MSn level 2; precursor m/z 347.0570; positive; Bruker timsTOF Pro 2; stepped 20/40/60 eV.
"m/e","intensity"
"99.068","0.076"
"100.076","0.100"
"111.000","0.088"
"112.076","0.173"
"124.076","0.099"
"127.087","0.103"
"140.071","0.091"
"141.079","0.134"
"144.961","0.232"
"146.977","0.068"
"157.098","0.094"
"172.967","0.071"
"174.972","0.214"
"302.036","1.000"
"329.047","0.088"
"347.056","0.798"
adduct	[M+H]+
neutral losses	CH3NO (formamide (or NH3 + CO)) to 302.036
formula	C14H16Cl2N2O4
name	1-[2-(3,4-dichlorophenoxy)acetyl]-3-hydroxypiperidine-3-carboxamide
smiles	NC(=O)C1(O)CCCN(C(=O)COc2ccc(Cl)c(Cl)c2)C1
